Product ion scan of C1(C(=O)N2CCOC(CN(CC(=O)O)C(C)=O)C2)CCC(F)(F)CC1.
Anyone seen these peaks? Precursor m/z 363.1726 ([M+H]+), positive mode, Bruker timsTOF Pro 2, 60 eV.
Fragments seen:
mz,norm. int.
68.049,35
70.065,30
74.060,91
77.039,142
79.054,317
80.049,27
82.065,35
84.080,23
86.060,90
88.039,47
88.075,66
98.060,130
99.060,999
100.076,219
112.076,48
114.055,61
119.067,60
129.102,28
170.097,30
175.108,92
CCS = 182.5
